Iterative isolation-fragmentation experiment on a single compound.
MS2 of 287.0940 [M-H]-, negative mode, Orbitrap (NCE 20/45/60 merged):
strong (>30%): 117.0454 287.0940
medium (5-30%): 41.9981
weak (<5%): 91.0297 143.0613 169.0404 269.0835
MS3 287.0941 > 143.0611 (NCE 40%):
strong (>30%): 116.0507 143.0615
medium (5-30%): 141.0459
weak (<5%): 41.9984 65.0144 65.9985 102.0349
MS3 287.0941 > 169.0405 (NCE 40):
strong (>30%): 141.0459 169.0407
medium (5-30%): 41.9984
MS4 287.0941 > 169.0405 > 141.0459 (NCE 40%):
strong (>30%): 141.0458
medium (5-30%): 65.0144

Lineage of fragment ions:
C17H11N4O- -(C8H4N2O)-> C9H7N2-
C17H11N4O- -(C7H6N2)-> C10H5N2O- -(CO)-> C9H5N2-
1. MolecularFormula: C17H12N4O
2. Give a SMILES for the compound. O=C(Nc1cnc2ccccc2c1)c1ccc2nccn2c1
3. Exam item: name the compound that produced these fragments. N-(quinolin-3-yl)imidazo[1,2-a]pyridine-6-carboxamide
